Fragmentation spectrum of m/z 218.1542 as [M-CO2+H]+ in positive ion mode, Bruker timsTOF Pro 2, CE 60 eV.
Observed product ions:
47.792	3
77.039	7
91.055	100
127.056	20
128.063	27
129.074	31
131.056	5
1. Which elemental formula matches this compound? C15H19NO3
2. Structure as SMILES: Cc1cccc(C(=O)N(CC(=O)O)CC2CC2)c1C
